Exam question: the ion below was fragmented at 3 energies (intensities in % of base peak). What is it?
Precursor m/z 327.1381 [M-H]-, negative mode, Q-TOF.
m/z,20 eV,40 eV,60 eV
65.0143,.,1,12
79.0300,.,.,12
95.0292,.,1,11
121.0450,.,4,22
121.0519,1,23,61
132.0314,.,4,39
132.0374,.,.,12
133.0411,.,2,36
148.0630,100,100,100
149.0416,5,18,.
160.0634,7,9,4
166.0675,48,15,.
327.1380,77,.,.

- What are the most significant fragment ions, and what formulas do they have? 166.0675 C9H9FNO-, 149.0416 C9H6FO-, 148.0630 C6H6N5-, 132.0374 C9H5F-, 132.0314 C5H2N5-, 121.0519 C5H5N4-, 121.0450 C8H6F-, 95.0292 C6H4F-
- Which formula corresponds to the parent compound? C16H17FN6O
- Best-matching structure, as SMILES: Cn1ncc2c(NCC(Cc3ccc(F)cc3)C(N)=O)ncnc21
